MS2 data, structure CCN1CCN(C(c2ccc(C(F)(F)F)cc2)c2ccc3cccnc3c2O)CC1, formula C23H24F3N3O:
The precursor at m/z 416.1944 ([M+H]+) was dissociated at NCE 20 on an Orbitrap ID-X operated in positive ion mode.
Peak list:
mz: 302.0791; rel: 599; assignment: C17H11F3NO+
mz: 115.1226; rel: 999; assignment: C6H15N2+
